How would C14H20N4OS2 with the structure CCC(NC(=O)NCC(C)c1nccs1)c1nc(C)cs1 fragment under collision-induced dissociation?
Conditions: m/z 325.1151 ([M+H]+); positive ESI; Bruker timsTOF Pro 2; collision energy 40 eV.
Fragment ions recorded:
≤ 5 %: 73.0103, 98.0058, 143.0648, 158.9912. 5–30 %: 112.0219, 114.0376, 126.0375, 142.0497, 169.0436. > 30 %: 140.0534.
Ion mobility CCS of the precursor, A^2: 173.4
